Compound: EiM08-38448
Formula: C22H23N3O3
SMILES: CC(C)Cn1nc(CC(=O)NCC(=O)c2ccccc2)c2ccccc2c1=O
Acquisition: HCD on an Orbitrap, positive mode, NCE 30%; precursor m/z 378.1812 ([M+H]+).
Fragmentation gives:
70.0650 10
118.0651 7
119.0492 4
136.0758 30
146.0602 14
159.0554 4
173.0713 5
187.0505 12
198.0916 6
215.1181 100
243.1130 77
378.1820 6
